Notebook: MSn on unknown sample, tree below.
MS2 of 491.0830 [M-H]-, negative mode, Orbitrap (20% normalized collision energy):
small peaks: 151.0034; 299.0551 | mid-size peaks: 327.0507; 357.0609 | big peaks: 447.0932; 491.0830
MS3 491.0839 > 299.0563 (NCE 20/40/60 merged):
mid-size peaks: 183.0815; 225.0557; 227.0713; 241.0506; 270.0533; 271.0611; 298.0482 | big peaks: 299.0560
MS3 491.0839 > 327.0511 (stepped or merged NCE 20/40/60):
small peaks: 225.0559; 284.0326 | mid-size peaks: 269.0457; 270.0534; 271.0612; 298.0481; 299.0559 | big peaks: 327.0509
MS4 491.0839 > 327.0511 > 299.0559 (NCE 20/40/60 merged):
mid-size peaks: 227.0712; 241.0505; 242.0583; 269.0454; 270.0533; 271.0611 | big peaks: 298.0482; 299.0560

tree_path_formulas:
C22H19O13- -(C6H8O7)-> C16H11O6-
C22H19O13- -(C5H8O6)-> C17H11O7- -(CO)-> C16H11O6-
{"formula": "C22H20O13", "class": "Benzenoids / Anthracenes", "name": "Carminic acid", "smiles": "Cc1c(C(=O)O)c(O)cc2c1C(=O)c1c(O)c(C3OC(CO)C(O)C(O)C3O)c(O)c(O)c1C2=O"}
